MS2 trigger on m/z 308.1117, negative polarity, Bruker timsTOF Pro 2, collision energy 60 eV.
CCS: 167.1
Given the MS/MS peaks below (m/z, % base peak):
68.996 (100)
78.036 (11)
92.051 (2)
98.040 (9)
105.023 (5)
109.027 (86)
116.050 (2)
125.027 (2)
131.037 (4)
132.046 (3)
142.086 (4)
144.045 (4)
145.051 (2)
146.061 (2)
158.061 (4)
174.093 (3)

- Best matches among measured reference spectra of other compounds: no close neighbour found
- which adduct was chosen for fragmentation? [M-H]-
- Neutral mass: 309.1188
- Which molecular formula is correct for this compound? C13H18F3NO4
- Notes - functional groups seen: carboxylic acid, amide, pyrrolidine, trifluoromethyl
- Proper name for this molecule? 1-(3-methyloxane-3-carbonyl)-3-(trifluoromethyl)pyrrolidine-3-carboxylic acid
- Suggested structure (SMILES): CC1(C(=O)N2CCC(C(=O)O)(C(F)(F)F)C2)CCCOC1
